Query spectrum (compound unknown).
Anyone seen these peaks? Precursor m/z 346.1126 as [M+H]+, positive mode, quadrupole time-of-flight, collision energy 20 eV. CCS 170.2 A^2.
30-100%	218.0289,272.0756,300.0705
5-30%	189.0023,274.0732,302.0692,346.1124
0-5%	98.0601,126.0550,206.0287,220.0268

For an [M+H]+ ion, the uncharged species has mass 346.1126 - 1.0073 = 345.1053 Da.
formula_candidates=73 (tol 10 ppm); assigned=C15H20FNO5S; error=+2.0 ppm; rdbe=6
Key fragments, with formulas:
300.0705 C13H15FNO4S+, loss of ethanol (C2H6O)
272.0756 C12H15FNO3S+, loss of C3H6O2
218.0289 C8H9FNO3S+, loss of C7H12O2
189.0023 C7H6FO3S+, loss of C8H15NO2
126.0550 C6H8NO2+, loss of C9H13FO3S
Cleaved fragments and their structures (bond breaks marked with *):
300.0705 *C(=O)C1CCN(S(=O)(=O)c2cc(F)ccc2OC)CC1
272.0756 *C1CCN(S(=O)(=O)c2cc(F)ccc2OC)CC1
189.0023 *S(=O)(=O)c1cc(F)ccc1OC
126.0550 *OC(=O)C1CCN(*)CC1
The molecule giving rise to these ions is c1cc(F)cc(S(=O)(=O)N2CCC(C(=O)OCC)CC2)c1OC (C15H20FNO5S).
